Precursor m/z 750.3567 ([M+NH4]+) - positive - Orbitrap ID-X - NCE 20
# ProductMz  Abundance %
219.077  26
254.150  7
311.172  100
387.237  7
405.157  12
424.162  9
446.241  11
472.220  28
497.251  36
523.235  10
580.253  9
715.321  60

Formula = C36H44N8O9
Np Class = Amino acids and Peptides / Oligopeptides / Cyclic peptides
Groups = lactam, phenol, alcohol, benzene ring, indole, pyrrolidine
Smiles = CC(C)C1NC(=O)CNC(=O)C2CCCN2C(=O)C(Cc2c[nH]c3ccccc23)NC(=O)CNC(=O)C(C(O)c2ccc(O)cc2)NC(=O)CNC1=O
Reported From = Aspergillus flavipes
